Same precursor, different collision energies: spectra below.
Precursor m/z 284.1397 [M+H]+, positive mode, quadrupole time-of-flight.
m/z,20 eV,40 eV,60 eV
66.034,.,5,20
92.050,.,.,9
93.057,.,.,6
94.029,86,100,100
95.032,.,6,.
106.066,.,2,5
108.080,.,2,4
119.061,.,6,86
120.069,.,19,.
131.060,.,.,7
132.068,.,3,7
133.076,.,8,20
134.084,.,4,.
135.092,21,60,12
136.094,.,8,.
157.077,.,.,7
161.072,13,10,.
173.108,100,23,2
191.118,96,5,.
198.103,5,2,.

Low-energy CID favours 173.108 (C11H13N2+), whereas high-energy CID favours 94.029 (C5H4NO+).
Question: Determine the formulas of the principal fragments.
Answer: 191.118 C11H15N2O+, 173.108 C11H13N2+, 161.072 C9H9N2O+, 135.092 C8H11N2+, 133.076 C8H9N2+, 120.069 C7H8N2+, 119.061 C7H7N2+, 94.029 C5H4NO+
Question: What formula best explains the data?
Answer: C16H17N3O2
Question: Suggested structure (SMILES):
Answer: CC1CN(C(=O)c2ccc[nH]2)c2ccccc2N(C)C1=O
